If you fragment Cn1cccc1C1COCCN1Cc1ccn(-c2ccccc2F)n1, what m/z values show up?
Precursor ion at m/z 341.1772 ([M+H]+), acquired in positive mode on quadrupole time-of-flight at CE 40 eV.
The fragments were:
STRONG [over 30%]: 175.0669 | MEDIUM [5 to 30%]: 124.0761 | WEAK [up to 5%]: 135.0481, 218.1093, 148.0560
